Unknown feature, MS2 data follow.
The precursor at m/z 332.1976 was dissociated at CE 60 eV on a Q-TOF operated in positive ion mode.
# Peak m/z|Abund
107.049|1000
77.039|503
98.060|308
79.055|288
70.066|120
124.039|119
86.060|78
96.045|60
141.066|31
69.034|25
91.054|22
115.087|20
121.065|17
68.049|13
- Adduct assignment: [M+H]+
- Which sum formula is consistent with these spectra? C18H25N3O3
- Structure, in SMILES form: NC(=O)C1CCN(C(=O)NCc2ccccc2OC2CCCC2)C1
